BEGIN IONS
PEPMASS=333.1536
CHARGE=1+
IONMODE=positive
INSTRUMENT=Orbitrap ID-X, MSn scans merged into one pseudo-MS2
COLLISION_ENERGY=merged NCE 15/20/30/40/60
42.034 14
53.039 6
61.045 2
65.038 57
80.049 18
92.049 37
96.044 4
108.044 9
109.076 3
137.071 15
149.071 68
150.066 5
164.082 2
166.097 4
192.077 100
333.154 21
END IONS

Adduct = [M+H]+
Formula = C14H19F3N4O2
Smiles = CC(C)C(NC(=O)N1CCc2c(ncn(C)c2=O)C1)C(F)(F)F
